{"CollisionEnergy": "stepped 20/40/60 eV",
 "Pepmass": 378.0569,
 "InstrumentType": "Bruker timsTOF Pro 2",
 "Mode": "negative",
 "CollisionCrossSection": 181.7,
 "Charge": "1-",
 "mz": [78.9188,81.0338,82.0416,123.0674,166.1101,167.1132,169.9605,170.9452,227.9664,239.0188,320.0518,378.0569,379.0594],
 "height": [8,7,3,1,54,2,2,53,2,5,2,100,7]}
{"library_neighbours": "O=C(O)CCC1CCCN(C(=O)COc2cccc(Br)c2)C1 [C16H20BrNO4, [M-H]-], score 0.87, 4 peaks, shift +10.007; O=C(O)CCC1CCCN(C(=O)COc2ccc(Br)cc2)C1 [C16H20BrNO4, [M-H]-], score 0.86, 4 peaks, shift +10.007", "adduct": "[M-H]-", "formula": "C15H18BrN5O2", "precursor_ion": "C15H17BrN5O2-", "fragments": "239.0188 C10H12BrN2-, 170.9452 C6H4BrO-, 166.1101 C7H12N5-, 81.0338 C5H5O-, 78.9188 Br-", "rdbe": "9", "smiles": "C1CN(C(=O)COc2ccc(Br)cc2)CCN1Cc1nc[nH]n1"}
